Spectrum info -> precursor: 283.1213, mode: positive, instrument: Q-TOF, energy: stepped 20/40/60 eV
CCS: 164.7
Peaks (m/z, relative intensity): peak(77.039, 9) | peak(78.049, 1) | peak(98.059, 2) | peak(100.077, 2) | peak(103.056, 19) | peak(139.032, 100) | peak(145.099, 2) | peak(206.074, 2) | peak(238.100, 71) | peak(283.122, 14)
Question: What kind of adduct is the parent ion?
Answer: [M+H]+
Question: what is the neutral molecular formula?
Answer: C14H19ClN2O2
Question: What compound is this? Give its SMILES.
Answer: O(C)C1CC(C(N)=O)N(Cc2ccc(C)c(Cl)c2)C1
